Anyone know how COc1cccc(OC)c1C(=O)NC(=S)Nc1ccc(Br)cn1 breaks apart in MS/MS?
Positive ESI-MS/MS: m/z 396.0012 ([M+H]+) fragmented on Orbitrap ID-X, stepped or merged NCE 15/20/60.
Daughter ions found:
122.0362 4%
150.0311 11%
165.0545 100%
168.0417 8%
182.0811 4%
214.9273 5%
